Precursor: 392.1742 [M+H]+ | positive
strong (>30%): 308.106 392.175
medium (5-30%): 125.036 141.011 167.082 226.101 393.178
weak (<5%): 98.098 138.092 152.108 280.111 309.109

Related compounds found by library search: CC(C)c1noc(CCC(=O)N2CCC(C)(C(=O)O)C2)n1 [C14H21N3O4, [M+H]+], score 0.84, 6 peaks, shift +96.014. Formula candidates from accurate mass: C14H29F3N3O2PS (-0.2 ppm), C20H26ClN3O3 (+1.7 ppm), C15H32ClFNO5P (-5.5 ppm), C17H26FNO8 (+6.8 ppm); 102 CHNOPSFCl formulas within 10 ppm. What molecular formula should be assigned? C20H26ClN3O3. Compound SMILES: CC(C)c1noc(CCC(=O)N2CCCC(COc3ccccc3Cl)C2)n1. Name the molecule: 1-{3-[(2-chlorophenoxy)methyl]piperidin-1-yl}-3-[3-(propan-2-yl)-1,2,4-oxadiazol-5-yl]propan-1-one. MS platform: Bruker timsTOF Pro 2. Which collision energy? 20/40/60 eV combined. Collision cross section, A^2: 192.0.
